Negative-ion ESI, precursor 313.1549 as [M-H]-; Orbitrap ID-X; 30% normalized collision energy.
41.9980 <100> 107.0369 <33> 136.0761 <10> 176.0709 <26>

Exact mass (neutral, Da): 314.1630
Possible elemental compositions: C16H24F2N2S (-2.1 ppm), C18H22N2O3 (-2.8 ppm), C12H27ClN2O5 (+4.2 ppm), C11H22N8OS (-4.9 ppm); 17 CHNOPSFCl formulas within 5 ppm
Formula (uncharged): C18H22N2O3
Compound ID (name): 1-(4-ethoxyphenyl)-3-(2-hydroxy-2-phenylpropyl)urea
Give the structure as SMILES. CCOc1ccc(NC(=O)NCC(C)(O)c2ccccc2)cc1
